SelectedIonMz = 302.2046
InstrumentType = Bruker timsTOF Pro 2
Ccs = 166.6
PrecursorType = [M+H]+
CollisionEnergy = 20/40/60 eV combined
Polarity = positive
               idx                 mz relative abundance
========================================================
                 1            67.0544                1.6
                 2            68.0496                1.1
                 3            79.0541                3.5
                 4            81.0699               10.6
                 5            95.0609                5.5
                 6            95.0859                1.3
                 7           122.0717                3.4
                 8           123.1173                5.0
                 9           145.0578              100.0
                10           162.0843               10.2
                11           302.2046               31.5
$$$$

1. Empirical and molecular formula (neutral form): C15H25F2N3O
2. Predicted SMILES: CC(C)C(NCc1cn(C)nc1C(F)F)C1(CO)CCC1
3. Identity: {1-[1-({[3-(difluoromethyl)-1-methyl-1H-pyrazol-4-yl]methyl}amino)-2-methylpropyl]cyclobutyl}methanol
